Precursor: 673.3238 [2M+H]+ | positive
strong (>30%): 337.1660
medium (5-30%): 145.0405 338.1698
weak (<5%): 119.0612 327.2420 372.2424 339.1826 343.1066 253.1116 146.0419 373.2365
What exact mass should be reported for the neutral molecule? 336.1586
Suggest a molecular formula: C19H20N4O2
Precursor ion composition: C38H41N8O4+
What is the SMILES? CC(C)CC(=O)Nc1ccc(NC(=O)c2cnn3ccccc23)cc1
Name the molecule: N-[4-(3-methylbutanamido)phenyl]pyrazolo[1,5-a]pyridine-3-carboxamide
Which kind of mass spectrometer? Bruker timsTOF Pro 2
Energy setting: stepped 20/40/60 eV
Collision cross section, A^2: 265.4
